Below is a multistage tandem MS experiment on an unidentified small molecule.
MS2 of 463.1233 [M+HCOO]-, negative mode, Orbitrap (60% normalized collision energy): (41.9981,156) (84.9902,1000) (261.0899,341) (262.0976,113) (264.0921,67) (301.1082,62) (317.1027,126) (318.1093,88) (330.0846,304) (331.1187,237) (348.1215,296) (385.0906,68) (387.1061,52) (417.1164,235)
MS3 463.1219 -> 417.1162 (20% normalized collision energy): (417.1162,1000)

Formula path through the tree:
C21H18F3N4O5- -(CH2O2)-> C20H16F3N4O3-
{"formula": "C20H17F3N4O3", "name": "GNF-5", "smiles": "FC(F)(F)Oc1ccc(Nc2cc(-c3cccc(C(=O)NCCO)c3)ncn2)cc1"}
